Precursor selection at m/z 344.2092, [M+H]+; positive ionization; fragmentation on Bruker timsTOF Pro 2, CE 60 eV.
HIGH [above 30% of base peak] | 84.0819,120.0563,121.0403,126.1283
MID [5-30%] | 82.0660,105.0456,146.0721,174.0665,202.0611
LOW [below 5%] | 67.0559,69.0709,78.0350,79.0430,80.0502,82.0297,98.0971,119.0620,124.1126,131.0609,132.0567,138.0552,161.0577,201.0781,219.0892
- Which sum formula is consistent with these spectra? C18H25N5O2
- What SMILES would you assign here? CC(C)N1CCC(NC(=O)CCc2nc(-c3ccncc3)no2)CC1
